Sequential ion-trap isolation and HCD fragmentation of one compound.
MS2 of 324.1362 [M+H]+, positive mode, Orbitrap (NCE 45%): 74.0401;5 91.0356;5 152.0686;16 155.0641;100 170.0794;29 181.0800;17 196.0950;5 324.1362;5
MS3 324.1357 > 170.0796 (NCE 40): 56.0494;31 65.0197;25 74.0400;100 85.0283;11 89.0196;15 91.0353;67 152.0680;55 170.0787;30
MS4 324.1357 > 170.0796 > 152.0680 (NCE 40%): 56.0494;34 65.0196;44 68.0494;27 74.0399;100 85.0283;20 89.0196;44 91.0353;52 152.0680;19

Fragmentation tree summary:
C13H21F3N3OS+ -(C7H10N2S)-> C6H11F3NO+ -(H2O)-> C6H9F3N+
Molecular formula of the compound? C13H20F3N3OS. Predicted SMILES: CCc1cnc(N2CCN(CC(C)(O)C(F)(F)F)CC2)s1.
